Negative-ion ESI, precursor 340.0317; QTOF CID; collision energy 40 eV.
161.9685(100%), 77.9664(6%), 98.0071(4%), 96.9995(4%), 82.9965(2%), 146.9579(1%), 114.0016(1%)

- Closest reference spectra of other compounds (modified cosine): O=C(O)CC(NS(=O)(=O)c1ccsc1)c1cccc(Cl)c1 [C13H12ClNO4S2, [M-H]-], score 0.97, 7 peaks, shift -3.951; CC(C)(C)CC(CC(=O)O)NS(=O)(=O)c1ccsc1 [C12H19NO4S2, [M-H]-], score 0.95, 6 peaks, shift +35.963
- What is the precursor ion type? [M-H]-
- Molecule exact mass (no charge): 341.0392
- Neutral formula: C14H15NO5S2
- Any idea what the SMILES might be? COc1ccc(C(CC(=O)O)NS(=O)(=O)c2ccsc2)cc1
